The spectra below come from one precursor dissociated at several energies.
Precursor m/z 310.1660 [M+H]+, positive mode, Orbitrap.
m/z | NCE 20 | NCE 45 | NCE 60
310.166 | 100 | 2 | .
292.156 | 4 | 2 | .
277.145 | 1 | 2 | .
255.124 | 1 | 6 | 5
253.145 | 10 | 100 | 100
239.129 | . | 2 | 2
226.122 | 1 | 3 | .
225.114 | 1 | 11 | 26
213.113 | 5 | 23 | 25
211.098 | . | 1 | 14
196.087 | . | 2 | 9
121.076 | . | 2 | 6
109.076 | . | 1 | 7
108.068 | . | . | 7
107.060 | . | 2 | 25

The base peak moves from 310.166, C17H20N5O+, at the lowest energy to 253.145, C15H17N4+, at the highest.
Which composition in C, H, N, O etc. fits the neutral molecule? C17H19N5O. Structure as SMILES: CC1=NOC(CNc2nc(-c3cccnc3)nc3c2CCC3)C1.
